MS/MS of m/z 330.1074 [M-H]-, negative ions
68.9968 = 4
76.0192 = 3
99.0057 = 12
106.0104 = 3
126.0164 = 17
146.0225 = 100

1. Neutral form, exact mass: 331.1144
2. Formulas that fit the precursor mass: C14H16F3N3O3 (+0.9 ppm), C11H23ClFN3O3S (+4.3 ppm), C12H16ClF2N7 (+6.9 ppm); 58 CHNOPSFCl formulas within 10 ppm
3. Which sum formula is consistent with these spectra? C14H16F3N3O3
4. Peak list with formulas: 146.0225 C6H3F3N-; 126.0164 C6H2F2N-; 106.0104 C6HFN-; 68.9968 CF3-
5. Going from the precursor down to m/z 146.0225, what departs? C8H12N2O3
6. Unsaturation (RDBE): 7
7. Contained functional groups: amide; pyridine; morpholine; trifluoromethyl
8. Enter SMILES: CC(NC(=O)c1ccncc1C(F)(F)F)C(=O)N1CCOCC1
9. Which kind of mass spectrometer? Bruker timsTOF Pro 2
10. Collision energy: 60 eV
11. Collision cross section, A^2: 167.4
